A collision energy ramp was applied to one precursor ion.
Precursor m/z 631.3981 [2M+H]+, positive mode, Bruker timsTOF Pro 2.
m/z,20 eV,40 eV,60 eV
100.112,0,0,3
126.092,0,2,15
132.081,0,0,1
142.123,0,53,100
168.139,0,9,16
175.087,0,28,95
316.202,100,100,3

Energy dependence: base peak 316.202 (C18H26N3O2+) at low CE -> 142.123 (C8H16NO+) at high CE.
{"fragments": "316.202 C18H26N3O2+, 175.087 C10H11N2O+, 168.139 C10H18NO+, 142.123 C8H16NO+, 126.092 C7H12NO+", "formula": "C18H25N3O2", "smiles": "CC(CC(=O)N1CCCCCC1)Nc1ccc2c(c1)C(=O)NC2"}
